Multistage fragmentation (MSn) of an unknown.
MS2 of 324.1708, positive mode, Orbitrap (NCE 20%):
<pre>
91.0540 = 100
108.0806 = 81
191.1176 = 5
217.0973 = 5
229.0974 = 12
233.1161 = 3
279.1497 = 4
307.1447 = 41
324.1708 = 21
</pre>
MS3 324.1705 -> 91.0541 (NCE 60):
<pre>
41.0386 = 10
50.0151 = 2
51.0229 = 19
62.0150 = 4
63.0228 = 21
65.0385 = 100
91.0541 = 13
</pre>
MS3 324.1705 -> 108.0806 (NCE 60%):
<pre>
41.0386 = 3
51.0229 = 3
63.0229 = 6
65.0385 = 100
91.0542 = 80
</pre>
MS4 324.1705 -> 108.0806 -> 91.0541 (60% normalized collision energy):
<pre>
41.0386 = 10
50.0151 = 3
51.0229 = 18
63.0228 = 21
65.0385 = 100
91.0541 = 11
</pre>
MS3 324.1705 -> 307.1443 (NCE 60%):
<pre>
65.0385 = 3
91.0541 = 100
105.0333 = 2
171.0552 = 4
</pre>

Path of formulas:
C19H22N3O2+ -(C12H15N3O2)-> C7H7+
C19H22N3O2+ -(C12H12N2O2)-> C7H10N+ -(H3N)-> C7H7+
C19H22N3O2+ -(H3N)-> C19H19N2O2+
- Ionized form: [M+H]+
- State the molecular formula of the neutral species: C19H21N3O2
- Structure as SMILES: COCCn1ccc2c(NC(=O)NCc3ccccc3)cccc21
